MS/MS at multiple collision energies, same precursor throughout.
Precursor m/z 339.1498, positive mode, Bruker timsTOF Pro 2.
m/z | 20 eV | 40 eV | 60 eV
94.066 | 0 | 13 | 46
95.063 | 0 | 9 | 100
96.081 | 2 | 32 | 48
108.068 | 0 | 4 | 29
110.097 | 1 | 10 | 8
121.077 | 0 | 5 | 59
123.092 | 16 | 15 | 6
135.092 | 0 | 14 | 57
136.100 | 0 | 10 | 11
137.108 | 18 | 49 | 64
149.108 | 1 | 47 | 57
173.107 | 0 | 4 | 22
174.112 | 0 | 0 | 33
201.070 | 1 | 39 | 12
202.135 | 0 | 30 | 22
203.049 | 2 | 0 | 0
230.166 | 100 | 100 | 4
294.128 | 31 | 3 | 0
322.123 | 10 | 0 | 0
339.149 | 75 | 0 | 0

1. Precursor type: [M+H]+
2. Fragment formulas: 322.123 C15H20N3O3S+, 294.128 C14H20N3O2S+, 201.070 C8H13N2O2S+, 137.108 C8H13N2+, 136.100 C8H12N2+, 135.092 C8H11N2+, 123.092 C7H11N2+, 121.077 C7H9N2+
3. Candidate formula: C15H22N4O3S
4. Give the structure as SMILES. Cn1nc2c(c1S(=O)(=O)N1CCCC3CC31C(N)=O)CCCC2
